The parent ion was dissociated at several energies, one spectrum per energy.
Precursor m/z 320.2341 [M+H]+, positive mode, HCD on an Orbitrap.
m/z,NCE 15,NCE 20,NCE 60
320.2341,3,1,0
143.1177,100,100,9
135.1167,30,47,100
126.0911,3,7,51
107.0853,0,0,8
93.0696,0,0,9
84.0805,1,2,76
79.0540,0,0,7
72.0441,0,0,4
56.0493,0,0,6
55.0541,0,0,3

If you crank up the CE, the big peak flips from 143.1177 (C7H15N2O+) to 135.1167 (C10H15+).
- Which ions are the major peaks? 143.1177 C7H15N2O+; 135.1167 C10H15+; 126.0911 C7H12NO+; 84.0805 C5H10N+
- What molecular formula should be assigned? C18H29N3O2
- Identify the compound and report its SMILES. CC(=O)N1CCC(NC(=O)NC23CC4CC(CC(C4)C2)C3)CC1
